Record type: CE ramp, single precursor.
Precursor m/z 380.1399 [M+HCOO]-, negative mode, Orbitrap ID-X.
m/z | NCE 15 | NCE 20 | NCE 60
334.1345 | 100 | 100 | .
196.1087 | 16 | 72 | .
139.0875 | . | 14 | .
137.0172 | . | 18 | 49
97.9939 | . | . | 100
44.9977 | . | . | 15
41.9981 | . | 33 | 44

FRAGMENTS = 334.1345 C15H20N5O2S-; 196.1087 C9H14N3O2-; 139.0875 C7H11N2O-; 137.0172 C6H5N2S-; 41.9981 CNO-
FORMULA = C15H21N5O2S
SMILES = CNC(=O)CN1CCC(NC(=O)c2sc3nccn3c2C)CC1
